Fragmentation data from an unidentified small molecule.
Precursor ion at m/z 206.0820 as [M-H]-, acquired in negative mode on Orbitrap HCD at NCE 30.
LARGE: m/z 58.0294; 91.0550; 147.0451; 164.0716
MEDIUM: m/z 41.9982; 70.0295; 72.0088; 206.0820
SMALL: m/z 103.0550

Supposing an [M-H]- ion, M works out to 206.0820 + 1.0073 = 207.0893 Da.
There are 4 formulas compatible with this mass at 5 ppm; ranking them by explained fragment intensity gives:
C11H13NO3 -1.3 ppm, 100%
C5H14N5O2P +3.7 ppm, 100%
C6H14ClN5O +2.8 ppm, 82%
C9H15F2NS -0.2 ppm, 15%
Tie-break: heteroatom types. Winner C11H13NO3 (-1.3 ppm, RDBE 6); runner-up C5H14N5O2P needs more element kinds.
Peak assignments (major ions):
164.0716 C9H10NO2-, loss of ketene (C2H2O)
147.0451 C9H7O2-, loss of C2H5NO
91.0550 C7H7-, loss of C4H5NO3
70.0295 C3H4NO-, loss of C8H8O2
58.0294 C2H4NO-, loss of C9H8O2
Fragments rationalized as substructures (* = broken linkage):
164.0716 *NC(Cc1ccccc1)C(=O)O
147.0451 *C(Cc1ccccc1)C(=O)O
91.0550 *Cc1ccccc1
70.0295 *C(*)NC(C)=O
Anyone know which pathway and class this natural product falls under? Amino acids and Peptides / Small peptides
Compound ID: N-Acetyl-DL-phenylalanine; molecular formula C11H13NO3; SMILES C(Cc1ccccc1)(NC(C)=O)C(=O)O
